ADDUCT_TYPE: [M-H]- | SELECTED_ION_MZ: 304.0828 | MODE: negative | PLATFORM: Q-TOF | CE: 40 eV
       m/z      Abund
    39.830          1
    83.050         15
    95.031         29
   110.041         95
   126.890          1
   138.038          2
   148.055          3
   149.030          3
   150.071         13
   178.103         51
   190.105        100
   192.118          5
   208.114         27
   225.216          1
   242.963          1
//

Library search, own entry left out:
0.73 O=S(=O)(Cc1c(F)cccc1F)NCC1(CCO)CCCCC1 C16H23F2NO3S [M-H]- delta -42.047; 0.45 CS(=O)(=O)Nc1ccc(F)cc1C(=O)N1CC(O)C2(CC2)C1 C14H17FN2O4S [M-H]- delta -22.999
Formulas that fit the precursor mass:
C15H15NO6 (+0.5 ppm), C13H17F2NO3S (+1.2 ppm), C16H11N5O2 (-3.9 ppm), C14H16N3O3P (-9.3 ppm); 48 CHNOPSFCl formulas within 10 ppm
Which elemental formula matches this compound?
C13H17F2NO3S
Exercise: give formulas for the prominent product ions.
83.050 C5H7O-
Q: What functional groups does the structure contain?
alcohol, sulfonamide, benzene ring, aryl fluoride
Proposed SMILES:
O=S(=O)(Cc1c(F)cccc1F)NCC1(CCO)CC1
